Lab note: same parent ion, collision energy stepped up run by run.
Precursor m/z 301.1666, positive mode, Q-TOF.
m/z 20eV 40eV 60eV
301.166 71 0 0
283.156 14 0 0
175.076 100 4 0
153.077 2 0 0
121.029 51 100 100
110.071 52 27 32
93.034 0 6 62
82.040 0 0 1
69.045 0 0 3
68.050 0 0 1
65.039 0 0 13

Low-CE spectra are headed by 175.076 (C11H11O2+); high-CE spectra are headed by 121.029 (C7H5O2+).
Adduct: [M+H]+
Fragments: 283.156 C16H19N4O+; 175.076 C11H11O2+; 121.029 C7H5O2+; 110.071 C5H8N3+; 93.034 C6H5O+; 65.039 C5H5+
Formula: C16H20N4O2
Smiles: Cn1cnnc1CCNC(=O)c1ccc(OCC2CC2)cc1
